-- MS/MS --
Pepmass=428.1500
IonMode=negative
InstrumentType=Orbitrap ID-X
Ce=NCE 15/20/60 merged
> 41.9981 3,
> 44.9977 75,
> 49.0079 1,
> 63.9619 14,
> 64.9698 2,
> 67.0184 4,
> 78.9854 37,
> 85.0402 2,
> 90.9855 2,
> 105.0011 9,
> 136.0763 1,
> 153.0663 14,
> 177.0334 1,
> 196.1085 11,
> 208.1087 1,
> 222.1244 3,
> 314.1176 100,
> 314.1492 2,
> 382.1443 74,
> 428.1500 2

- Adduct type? [M+HCOO]-
- Which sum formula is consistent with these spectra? C17H25N3O5S
- Candidate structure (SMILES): O=S1(=O)CCN(CCNC(=O)C2CCCCN2C(=O)c2ccco2)CC1
